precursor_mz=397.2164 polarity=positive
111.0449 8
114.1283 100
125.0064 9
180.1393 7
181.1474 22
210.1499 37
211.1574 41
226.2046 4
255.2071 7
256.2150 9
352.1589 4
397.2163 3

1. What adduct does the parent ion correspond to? [M+H]+
2. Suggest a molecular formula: C20H32N2O4S
3. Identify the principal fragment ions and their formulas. 211.1574 C12H21NO2+; 210.1499 C12H20NO2+; 181.1474 C11H19NO+; 125.0064 C6H5OS+; 114.1283 C7H16N+
4. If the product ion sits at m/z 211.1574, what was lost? C8H12NO2S
5. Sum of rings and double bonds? 6
6. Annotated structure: CC(C)CC(CNC(=O)C1(S(=O)(=O)c2ccccc2)CCOCC1)N(C)C
7. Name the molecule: 4-(benzenesulfonyl)-N-[2-(dimethylamino)-4-methylpentyl]oxane-4-carboxamide
8. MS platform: Bruker timsTOF Pro 2
9. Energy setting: 40 eV
10. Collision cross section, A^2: 194.2
